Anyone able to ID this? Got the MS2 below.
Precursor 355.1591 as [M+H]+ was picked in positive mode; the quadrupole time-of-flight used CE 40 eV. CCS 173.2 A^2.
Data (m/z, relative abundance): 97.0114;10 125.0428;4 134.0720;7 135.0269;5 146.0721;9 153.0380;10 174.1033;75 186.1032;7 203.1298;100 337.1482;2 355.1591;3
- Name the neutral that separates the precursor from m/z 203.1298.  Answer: C8H8OS
- Chemical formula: C19H22N4OS
- Count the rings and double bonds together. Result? 11
- Anyone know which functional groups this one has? amide, pyridine, piperidine, thiophene
- Structure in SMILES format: O=C(CCCc1cccs1)N1CCCC(c2nnc3ccccn23)C1
